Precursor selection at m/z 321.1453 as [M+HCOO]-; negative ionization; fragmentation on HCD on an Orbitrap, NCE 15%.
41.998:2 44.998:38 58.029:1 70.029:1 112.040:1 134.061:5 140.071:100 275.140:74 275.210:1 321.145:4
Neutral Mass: 276.1474
Formula: C15H20N2O3
Fragments: 275.140 C15H19N2O3-, 140.071 C7H10NO2-, 134.061 C8H8NO-
Smiles: O=C(NCCC1(O)CCC1)Nc1cccc2c1CCO2
